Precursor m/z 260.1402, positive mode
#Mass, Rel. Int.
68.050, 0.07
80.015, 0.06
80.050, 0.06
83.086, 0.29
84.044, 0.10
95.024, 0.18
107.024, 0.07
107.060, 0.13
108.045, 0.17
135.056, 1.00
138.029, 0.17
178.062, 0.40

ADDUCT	[M+H]+
NEUTRAL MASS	259.1321
FORMULA	C14H17N3O2
SMILES	c1c(C#N)c(=O)n(CC2CCCC2)c(=O)n1C1CC1
INSTRUMENT	Bruker timsTOF Pro 2
COLLISION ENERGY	40 eV
CCS	162.1
